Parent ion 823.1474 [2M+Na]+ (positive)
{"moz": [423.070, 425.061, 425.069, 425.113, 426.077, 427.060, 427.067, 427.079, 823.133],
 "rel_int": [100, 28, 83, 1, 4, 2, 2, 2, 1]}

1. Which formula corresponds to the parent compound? C20H21BrN2O2
2. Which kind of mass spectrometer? Bruker timsTOF Pro 2
3. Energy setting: 20 eV
